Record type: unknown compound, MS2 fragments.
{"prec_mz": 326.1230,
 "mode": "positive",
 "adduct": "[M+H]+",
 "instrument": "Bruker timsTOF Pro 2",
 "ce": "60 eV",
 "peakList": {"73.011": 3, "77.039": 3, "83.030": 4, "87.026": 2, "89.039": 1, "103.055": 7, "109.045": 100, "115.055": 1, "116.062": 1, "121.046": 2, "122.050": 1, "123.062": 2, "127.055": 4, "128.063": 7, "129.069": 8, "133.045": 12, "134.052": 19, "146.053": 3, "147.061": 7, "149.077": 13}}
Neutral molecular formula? C16H20FNO3S. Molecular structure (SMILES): CC1(c2cccc(F)c2)CC1NC(=O)C1(C)CCCS1(=O)=O.
